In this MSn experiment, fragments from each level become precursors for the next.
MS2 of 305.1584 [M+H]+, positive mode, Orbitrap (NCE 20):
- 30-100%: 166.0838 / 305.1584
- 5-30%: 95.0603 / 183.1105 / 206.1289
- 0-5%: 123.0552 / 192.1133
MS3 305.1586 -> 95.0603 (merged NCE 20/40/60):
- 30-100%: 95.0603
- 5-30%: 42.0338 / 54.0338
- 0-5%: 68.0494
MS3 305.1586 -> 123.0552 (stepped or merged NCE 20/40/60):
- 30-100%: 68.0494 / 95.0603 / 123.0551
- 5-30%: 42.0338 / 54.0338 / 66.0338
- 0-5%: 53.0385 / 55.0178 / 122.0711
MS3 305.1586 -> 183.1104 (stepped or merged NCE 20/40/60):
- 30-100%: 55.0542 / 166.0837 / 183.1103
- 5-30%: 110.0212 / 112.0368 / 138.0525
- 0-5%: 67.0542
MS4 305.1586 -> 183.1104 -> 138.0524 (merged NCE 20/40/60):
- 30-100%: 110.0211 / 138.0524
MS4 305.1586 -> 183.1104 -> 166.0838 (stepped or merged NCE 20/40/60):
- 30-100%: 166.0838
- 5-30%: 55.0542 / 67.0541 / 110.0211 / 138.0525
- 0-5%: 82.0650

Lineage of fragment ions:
C13H20F3N4O+ -(C8H13F3N2O)-> C5H7N2+
C13H20F3N4O+ -(C7H13F3N2)-> C6H7N2O+
C13H20F3N4O+ -(C6H6N2O)-> C7H14F3N2+ -(C2H7N)-> C5H7F3N+
C13H20F3N4O+ -(C6H6N2O)-> C7H14F3N2+ -(H3N)-> C7H11F3N+
formula	C13H19F3N4O
smiles	C1CN(CC(F)(F)F)CCC1NC(=O)Cc1cnn(C)c1
